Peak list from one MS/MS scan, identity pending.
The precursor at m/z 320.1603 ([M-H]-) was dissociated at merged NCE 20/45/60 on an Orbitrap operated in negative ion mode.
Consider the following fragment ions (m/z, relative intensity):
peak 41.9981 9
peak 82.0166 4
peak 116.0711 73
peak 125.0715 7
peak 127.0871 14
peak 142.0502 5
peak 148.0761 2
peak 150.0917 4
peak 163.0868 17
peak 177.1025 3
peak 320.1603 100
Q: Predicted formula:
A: C16H23N3O4
Q: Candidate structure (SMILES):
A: CC(C)C(NC(=O)Cn1nc2c(cc1=O)CCCCC2)C(=O)O
